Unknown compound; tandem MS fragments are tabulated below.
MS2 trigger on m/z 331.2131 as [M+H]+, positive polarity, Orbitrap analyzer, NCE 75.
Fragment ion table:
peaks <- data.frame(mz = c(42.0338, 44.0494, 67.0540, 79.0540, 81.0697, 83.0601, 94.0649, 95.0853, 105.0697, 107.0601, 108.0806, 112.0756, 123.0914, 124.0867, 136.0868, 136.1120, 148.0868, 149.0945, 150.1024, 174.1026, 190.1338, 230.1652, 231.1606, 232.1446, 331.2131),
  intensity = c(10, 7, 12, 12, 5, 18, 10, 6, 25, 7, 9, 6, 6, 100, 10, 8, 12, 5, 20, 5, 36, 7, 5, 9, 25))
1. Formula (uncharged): C18H26N4O2
2. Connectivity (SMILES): Cc1cc(N2C3CCC2CC2(C3)CN(C)C(=O)C(C)O2)nc(C)n1
